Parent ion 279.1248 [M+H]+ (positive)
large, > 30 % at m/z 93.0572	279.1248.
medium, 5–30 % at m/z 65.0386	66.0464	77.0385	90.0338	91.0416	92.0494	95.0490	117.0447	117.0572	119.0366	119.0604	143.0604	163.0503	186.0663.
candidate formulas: C13H23FOS2 (+0.3 ppm), C10H19ClF4N2 (+0.8 ppm), C16H14N4O (+2.7 ppm); 12 CHNOPSFCl formulas within 5 ppm
formula: C16H14N4O
diagnostic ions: 77.0385 = phenyl
class: Organic acids and derivatives > Carboxylic acids and derivatives > Amino acids, peptides, and analogues
smiles: CC1=NN(c2ccccc2)C(=O)C1N=Nc1ccccc1
instrument: Orbitrap ID-X, MSn scans merged into one pseudo-MS2
collision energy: NCE 20/30/40/60 merged
